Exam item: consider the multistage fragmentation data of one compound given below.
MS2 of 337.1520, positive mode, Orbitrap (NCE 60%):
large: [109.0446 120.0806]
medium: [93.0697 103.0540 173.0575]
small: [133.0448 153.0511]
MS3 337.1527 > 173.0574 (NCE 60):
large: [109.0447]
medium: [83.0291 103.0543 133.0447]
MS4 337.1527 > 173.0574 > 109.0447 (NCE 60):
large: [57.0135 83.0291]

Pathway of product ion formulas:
C18H20F3N2O+ -(C9H12N2O)-> C9H8F3+
ADDUCT: [M+H]+
FORMULA: C18H19F3N2O
SMILES: c1cccc(C(N)CNC(=O)CC(c2ccccc2)C(F)(F)F)c1
